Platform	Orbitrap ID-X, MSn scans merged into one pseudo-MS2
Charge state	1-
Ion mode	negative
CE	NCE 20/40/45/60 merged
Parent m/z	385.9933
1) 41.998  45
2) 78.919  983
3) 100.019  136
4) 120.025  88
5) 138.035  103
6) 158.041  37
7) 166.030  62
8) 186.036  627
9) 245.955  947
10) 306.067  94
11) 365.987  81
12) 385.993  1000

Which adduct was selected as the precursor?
[M-H]-
Composition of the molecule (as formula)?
C17H11BrFN3O2
Annotate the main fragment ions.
245.955 C11H5BrNO-; 186.036 C11H5FNO-; 78.919 Br-
Key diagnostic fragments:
78.919 = bromide; 41.998 = cyanate
Class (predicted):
Organic oxygen compounds > Organooxygen compounds > Carbonyl compounds
Report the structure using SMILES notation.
O=C(Nc1cccnc1)c1cc(C(=O)c2c(F)cccc2Br)c[nH]1
State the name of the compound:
ERK5-IN-2
